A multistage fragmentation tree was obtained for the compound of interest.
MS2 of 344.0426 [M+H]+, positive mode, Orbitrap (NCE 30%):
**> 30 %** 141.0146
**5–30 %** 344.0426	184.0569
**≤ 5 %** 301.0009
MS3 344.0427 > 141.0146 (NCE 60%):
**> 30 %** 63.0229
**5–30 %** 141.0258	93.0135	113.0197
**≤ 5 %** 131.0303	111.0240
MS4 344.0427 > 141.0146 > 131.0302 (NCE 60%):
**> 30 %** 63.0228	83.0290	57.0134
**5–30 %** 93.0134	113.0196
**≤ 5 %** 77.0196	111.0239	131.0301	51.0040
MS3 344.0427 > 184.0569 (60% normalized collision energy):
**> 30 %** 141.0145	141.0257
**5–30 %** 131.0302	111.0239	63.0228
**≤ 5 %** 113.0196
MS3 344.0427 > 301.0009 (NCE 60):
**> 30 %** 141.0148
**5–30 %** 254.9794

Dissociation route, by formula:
C14H13ClF2N3OS+ -(C7H10ClN3S)-> C7H3F2O+
C14H13ClF2N3OS+ -(C5H5ClN2S)-> C9H8F2NO+
C14H13ClF2N3OS+ -(C2H5N)-> C12H8ClF2N2OS+
Formula	C14H12ClF2N3OS
Smiles	c1(F)cccc(F)c1C(=O)N1CCN(c2ncc(Cl)s2)CC1
